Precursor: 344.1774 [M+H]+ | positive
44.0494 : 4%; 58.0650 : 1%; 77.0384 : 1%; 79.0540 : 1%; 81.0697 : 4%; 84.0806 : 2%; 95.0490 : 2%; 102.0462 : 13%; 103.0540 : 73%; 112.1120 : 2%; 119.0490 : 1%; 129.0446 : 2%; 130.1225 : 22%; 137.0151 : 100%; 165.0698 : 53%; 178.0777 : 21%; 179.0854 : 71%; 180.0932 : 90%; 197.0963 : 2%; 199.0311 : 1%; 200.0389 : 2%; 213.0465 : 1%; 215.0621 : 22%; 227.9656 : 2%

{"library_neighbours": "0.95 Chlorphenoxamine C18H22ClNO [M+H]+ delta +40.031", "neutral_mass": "343.1703", "candidate_formulas": "C20H26NO2P (0.0 ppm), C21H26ClNO (-0.5 ppm), C10H25N5O8 (-0.6 ppm), C19H22FN3O2 (+1.5 ppm), C17H27FNO3P (-3.3 ppm); 23 CHNOPSFCl formulas within 5 ppm", "formula": "C21H26ClNO", "fragments": "180.0932 C14H12+, 179.0854 C14H11+, 165.0698 C13H9+, 137.0151 C8H6Cl+, 103.0540 C8H7+", "rdbe": "9", "class": "Benzenoids > Benzene and substituted derivatives > Diphenylmethanes", "smiles": "CN1CCCC1CCOC(C)(c1ccccc1)c1ccc(Cl)cc1", "name": "clemastine", "instrument": "Orbitrap ID-X", "collision_energy": "NCE 60%"}
